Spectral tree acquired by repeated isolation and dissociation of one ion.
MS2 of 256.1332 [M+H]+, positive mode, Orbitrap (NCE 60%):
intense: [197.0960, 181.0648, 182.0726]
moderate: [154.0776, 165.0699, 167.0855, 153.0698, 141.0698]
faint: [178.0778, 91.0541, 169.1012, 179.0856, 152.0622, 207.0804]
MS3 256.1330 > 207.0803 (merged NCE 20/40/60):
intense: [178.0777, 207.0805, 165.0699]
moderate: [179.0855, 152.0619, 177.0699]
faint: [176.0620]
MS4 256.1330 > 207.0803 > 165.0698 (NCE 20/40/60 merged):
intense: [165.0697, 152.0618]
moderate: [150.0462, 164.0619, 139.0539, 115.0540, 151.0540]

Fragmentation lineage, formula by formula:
C16H18NO2+ -(CH7NO)-> C15H11O+ -(C2H2O)-> C13H9+
1. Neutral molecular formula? C16H17NO2
2. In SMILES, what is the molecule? COC(=O)CC(N)c1ccc(-c2ccccc2)cc1
